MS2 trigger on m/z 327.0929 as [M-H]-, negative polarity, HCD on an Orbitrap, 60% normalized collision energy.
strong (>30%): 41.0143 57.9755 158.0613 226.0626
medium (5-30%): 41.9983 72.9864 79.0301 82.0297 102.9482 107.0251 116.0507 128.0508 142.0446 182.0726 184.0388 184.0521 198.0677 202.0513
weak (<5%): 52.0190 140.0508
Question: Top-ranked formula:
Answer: C16H16N4O2S
Question: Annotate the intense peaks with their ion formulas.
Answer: 158.0613 C10H8NO-; 142.0446 C5H8N3S-; 128.0508 C9H6N-; 116.0507 C8H6N-; 107.0251 C5H3N2O-; 82.0297 C4H4NO-; 79.0301 C4H3N2-; 41.9983 CNO-
Question: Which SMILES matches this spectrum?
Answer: c1(-c2ccccc2)noc(C)c1C(=O)Nc1nnc(C(C)C)s1
